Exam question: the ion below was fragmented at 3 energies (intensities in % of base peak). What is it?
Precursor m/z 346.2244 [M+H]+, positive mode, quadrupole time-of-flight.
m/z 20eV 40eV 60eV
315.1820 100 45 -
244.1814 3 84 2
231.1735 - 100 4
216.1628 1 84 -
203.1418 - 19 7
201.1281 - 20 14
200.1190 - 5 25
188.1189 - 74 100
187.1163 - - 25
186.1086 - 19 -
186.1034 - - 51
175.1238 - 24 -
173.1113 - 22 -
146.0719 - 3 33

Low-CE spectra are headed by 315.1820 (C17H23N4O2+); high-CE spectra are headed by 188.1189 (C11H14N3+).
Annotate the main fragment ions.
315.1820 C17H23N4O2+, 244.1814 C15H22N3+, 216.1628 C14H20N2+, 200.1190 C12H14N3+, 188.1189 C11H14N3+, 186.1034 C11H12N3+, 175.1238 C11H15N2+
Which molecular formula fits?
C18H27N5O2
Proposed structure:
CNC(=O)NC(=O)CNc1c(N2CCCC2)cccc1N1CCCC1
What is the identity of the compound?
1-(2-{[2,6-bis(pyrrolidin-1-yl)phenyl]amino}acetyl)-3-methylurea
